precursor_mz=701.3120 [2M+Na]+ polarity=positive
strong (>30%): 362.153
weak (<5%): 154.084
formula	C16H25N3O3S
smiles	COCC1CN(C(=O)Nc2nc3c(s2)CCCCCC3)CCO1
instrument	Bruker timsTOF Pro 2
collision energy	40 eV
ccs	267.4
